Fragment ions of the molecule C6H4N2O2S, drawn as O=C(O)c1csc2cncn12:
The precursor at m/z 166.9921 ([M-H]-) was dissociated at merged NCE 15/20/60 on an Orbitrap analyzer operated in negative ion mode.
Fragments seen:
mz,intensity
123.0025,999
57.9753,145
65.0140,106
81.9752,93
70.9830,35
95.9911,26
166.9920,23
